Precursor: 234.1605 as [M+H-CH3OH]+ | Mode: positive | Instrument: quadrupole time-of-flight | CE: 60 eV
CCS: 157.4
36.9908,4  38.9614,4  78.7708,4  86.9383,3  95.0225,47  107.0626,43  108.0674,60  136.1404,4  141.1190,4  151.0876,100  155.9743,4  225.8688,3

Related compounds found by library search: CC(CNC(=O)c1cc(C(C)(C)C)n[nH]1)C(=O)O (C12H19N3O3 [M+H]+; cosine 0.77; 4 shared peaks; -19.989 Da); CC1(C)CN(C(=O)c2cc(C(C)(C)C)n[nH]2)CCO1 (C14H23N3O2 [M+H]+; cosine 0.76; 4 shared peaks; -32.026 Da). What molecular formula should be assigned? C14H23N3O2. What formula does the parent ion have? C13H20N3O+. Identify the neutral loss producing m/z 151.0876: C5H9N. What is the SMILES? C1CC(NC(=O)c2cc(C(C)(C)C)n[nH]2)C1COC.
